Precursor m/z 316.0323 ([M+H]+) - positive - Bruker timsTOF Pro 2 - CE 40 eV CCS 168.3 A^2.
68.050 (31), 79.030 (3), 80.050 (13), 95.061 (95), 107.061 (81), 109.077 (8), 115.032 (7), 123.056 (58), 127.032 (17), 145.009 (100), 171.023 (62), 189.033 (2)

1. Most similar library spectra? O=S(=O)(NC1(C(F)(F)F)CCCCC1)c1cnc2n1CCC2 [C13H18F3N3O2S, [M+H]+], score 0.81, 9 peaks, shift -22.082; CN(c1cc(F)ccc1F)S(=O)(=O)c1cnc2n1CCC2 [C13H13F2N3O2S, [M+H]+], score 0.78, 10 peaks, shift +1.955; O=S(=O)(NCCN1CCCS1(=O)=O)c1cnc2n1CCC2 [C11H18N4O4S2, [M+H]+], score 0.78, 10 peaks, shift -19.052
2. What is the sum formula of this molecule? C12H11ClFN3O2S
3. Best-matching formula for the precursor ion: C12H12ClFN3O2S+
4. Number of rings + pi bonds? 8
5. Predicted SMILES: c1(NS(=O)(=O)c2cnc3n2CCC3)ccc(F)c(Cl)c1
